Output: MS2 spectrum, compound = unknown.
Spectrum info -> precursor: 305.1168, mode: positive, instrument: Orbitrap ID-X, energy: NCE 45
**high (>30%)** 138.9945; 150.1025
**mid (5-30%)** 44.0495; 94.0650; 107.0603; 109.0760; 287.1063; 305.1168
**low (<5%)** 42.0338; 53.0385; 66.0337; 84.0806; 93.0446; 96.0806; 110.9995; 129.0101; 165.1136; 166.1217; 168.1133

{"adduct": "[M+H]+", "fragments": "287.1063 C15H16ClN4+; 150.1025 C8H12N3+; 138.9945 C7H4ClO+; 109.0760 C6H9N2+; 107.0603 C6H7N2+; 94.0650 C6H8N+; 44.0495 C2H6N+", "neutral_losses": "H2O (water) to 287.1063", "formula": "C15H17ClN4O", "rdbe": "9", "smiles": "Cc1cc(N(C)C)nc(CNC(=O)c2cccc(Cl)c2)n1"}
